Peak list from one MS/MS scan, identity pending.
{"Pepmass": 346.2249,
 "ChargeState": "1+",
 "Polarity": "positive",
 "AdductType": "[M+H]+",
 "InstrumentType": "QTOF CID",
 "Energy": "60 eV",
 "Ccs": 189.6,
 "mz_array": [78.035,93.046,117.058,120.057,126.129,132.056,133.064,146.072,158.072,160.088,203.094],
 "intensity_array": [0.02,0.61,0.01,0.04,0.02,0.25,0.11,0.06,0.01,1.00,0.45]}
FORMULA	C18H27N5O2
SMILES	CC1(C)CN(C(=O)NCCCc2nnc3ccccn23)CC(C)(C)O1
